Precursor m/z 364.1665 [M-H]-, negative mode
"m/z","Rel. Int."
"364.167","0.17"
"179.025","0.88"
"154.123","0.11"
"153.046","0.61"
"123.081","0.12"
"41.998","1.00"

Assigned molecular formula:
C18H24FN3O4
Signature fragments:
41.998 = cyanate
What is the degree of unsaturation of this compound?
8
Please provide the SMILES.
c1(F)ccc(NC(=O)N2CCOCC2C2CCCCC2O)cc1C(N)=O
Instrument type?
Orbitrap ID-X
Energy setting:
NCE 30
